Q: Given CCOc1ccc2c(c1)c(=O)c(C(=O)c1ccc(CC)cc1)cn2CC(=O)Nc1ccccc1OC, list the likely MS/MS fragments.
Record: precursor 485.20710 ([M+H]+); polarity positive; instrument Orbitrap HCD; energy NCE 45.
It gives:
# low abundance (up to 5%)
121.06480 [C8H9O+] / 229.07373 [C13H11NO3+] / 351.09772 [C19H15N2O5+]
# less abundant (5 to 30%)
132.04443 [C8H6NO+] / 136.07576 [C8H10NO+] / 164.07072 [C9H10NO2+] / 216.06596 [C12H10NO3+] / 234.07652 / 335.15231 / 485.20752 [C29H29N2O5+]
# abundant (over 30%)
379.12930 [C21H19N2O5+] / 397.13992
